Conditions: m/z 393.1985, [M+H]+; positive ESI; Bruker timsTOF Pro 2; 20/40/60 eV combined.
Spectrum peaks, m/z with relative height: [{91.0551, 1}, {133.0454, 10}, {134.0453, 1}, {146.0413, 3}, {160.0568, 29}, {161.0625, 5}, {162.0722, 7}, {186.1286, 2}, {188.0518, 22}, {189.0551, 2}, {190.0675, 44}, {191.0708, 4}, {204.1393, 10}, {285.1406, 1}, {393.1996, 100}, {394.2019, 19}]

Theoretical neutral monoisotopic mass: 392.1900
Report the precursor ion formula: C24H26FN2O2+
Major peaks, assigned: 190.0675 C11H9FNO+; 188.0518 C11H7FNO+; 162.0722 C10H9FN+; 160.0568 C10H7FN+; 146.0413 C9H5FN+
m/z 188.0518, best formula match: C11H7FNO+
Lost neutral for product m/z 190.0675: C13H17NO
What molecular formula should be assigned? C24H25FN2O2
Hydrogen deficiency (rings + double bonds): 13
Please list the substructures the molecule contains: amide; alcohol; benzene ring; pyridine; piperidine; aryl fluoride
Suggested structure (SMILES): Cc1nc2cc(F)ccc2cc1C(=O)N1CCC(CO)(Cc2ccccc2)CC1
